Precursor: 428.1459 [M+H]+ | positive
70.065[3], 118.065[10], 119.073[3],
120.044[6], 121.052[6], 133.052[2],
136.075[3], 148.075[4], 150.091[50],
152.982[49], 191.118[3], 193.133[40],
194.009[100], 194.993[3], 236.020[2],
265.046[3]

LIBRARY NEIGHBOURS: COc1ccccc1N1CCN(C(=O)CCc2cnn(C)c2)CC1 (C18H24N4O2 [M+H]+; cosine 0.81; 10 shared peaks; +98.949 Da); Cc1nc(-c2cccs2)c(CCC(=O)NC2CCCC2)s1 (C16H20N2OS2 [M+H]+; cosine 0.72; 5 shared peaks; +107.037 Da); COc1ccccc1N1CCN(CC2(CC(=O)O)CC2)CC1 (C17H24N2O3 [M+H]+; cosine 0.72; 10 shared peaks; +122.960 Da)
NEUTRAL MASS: 427.1388
FORMULA: C22H25N3O2S2
SMILES: N1(C(=O)CCc2sc(C)nc2-c2cccs2)CCN(c2ccccc2OC)CC1
INSTRUMENT: Orbitrap ID-X
COLLISION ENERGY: NCE 60%
